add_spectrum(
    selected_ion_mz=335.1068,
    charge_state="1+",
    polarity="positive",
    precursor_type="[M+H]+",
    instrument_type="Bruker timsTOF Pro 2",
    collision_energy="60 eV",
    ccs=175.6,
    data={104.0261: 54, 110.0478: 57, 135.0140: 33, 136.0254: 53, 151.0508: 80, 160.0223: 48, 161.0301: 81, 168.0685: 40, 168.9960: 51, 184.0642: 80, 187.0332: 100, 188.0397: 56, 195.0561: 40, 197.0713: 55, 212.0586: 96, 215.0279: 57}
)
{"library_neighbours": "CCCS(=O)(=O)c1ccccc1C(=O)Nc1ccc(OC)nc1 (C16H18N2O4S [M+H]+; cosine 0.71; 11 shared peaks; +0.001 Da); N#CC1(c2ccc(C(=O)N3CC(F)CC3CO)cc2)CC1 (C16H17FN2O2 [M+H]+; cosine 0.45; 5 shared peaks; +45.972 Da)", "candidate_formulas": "C11H13F3N6O3 (-1.8 ppm), C16H18N2O4S (+2.4 ppm), C10H18ClF3N4O3 (-7.3 ppm); 89 CHNOPSFCl formulas within 10 ppm", "formula": "C16H18N2O4S", "rdbe": "9", "name": "N-(6-methoxypyridin-3-yl)-2-(propane-2-sulfonyl)benzamide", "smiles": "COc1ccc(NC(=O)c2ccccc2S(=O)(=O)C(C)C)cn1"}
